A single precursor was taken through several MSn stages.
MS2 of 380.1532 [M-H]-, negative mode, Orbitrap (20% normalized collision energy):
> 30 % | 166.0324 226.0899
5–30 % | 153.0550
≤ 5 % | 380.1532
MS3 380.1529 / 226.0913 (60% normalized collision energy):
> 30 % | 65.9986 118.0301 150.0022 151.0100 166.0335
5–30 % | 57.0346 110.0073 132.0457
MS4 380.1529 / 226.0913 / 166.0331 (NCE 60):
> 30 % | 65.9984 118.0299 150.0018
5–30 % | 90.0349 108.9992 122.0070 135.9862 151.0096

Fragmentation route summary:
C19H26NO5S-, minus C8H10O3 gives C11H16NO2S-, minus C3H8O gives C8H8NOS-
Neutral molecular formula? C19H27NO5S
Annotation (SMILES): CCc1c(C)sc(NC(=O)C2CCCCC2C(=O)O)c1C(=O)OC(C)C
